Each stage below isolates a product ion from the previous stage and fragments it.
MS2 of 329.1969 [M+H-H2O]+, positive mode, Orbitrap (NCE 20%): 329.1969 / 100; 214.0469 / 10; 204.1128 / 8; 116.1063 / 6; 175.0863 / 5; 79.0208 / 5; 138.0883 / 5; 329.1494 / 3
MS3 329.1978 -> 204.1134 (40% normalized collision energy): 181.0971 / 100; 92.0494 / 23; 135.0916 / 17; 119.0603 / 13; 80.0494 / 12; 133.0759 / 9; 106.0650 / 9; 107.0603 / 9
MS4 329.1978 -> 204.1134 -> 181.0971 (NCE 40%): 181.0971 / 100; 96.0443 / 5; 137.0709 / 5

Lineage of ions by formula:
C18H25N4O2+ -(C7H11NO)-> C11H14N3O+
1. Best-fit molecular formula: C18H26N4O3
2. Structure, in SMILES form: CC(=O)NC1(C(=O)Nc2ccc(N3CCOCC3)cn2)CCCCC1
